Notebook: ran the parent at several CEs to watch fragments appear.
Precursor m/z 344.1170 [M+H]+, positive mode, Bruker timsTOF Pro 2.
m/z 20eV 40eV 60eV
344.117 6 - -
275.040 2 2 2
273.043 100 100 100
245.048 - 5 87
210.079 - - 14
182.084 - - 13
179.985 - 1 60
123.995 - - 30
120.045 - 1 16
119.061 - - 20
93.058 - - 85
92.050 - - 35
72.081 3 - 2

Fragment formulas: 273.043 C14H10ClN2O2+; 245.048 C13H10ClN2O+; 182.084 C12H10N2+; 179.985 C8H3ClNO2+; 123.995 C6H3ClN+; 120.045 C7H6NO+; 119.061 C7H7N2+; 93.058 C6H7N+
State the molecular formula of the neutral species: C18H18ClN3O2
SMILES: Cc1cc(C(=O)Nc2cc(Cl)ccc2C(=O)N2CCCC2)ccn1
